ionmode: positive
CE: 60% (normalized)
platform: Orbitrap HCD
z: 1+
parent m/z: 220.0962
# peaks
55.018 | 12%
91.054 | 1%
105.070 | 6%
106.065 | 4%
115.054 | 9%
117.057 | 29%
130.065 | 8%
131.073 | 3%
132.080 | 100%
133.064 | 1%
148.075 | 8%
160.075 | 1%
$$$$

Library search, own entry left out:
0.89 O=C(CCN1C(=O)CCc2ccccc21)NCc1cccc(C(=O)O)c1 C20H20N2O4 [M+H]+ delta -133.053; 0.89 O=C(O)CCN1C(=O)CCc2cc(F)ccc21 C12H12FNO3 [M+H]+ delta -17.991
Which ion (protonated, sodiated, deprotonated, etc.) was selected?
[M+H]+
Which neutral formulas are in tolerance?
C7H14ClN5O (+1.1 ppm), C10H15F2NS (-1.8 ppm), C6H14N5O2P (+1.9 ppm), C12H13NO3 (-2.8 ppm), C7H13F4NO2 (+3.1 ppm)
What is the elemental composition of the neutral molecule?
C12H13NO3
Peak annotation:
148.075 C9H10NO+, 132.080 C9H10N+, 130.065 C9H8N+, 117.057 C8H7N+, 115.054 C9H7+, 106.065 C7H8N+, 105.070 C8H9+, 55.018 C3H3O+
Any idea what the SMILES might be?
O=C(O)CCN1C(=O)CCc2ccccc21
